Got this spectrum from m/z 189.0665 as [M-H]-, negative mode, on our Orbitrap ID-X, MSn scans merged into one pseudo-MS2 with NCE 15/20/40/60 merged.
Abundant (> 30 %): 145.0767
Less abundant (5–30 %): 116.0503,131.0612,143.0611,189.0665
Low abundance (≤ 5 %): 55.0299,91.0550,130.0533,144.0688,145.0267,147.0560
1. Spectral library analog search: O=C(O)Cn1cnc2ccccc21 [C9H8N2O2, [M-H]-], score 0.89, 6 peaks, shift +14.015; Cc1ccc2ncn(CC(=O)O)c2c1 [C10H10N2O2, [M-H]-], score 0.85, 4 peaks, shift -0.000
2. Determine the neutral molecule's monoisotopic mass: 190.0742
3. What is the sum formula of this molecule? C10H10N2O2
4. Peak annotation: 145.0767 C9H9N2-; 131.0612 C8H7N2-; 116.0503 C8H6N-
5. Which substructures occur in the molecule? carboxylic acid, benzene ring, imidazole
6. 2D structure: Cc1ccc2c(c1)ncn2CC(=O)O
